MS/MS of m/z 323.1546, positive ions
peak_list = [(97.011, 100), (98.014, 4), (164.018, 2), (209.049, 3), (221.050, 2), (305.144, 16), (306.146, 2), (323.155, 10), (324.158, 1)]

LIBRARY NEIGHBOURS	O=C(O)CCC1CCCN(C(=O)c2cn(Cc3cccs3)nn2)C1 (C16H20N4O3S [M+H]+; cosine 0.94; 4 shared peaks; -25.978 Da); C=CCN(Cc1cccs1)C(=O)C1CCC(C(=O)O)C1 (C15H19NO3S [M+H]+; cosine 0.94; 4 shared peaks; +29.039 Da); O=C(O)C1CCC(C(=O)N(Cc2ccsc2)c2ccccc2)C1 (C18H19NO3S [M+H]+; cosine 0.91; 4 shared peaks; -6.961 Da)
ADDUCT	[M+H]+
FORMULA	C15H22N4O2S
SMILES	CC(C)(C)CC(O)CNC(=O)c1cn(Cc2cccs2)nn1
INSTRUMENT	Bruker timsTOF Pro 2
COLLISION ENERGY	20 eV
CCS	182.8
